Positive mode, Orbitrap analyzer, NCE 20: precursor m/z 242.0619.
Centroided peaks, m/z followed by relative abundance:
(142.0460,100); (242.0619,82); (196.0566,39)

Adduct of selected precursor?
[M+H]+
Proposed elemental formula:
C11H9F2NO3
From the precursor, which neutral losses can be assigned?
CH2O2 (formic acid (or H2O + CO)) to 196.0566
What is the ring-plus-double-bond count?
7
Q: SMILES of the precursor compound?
c1cc(N2CC(C(=O)O)CC2=O)c(F)cc1F
Which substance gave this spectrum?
1-(2,4-difluorophenyl)-5-oxopyrrolidine-3-carboxylic acid
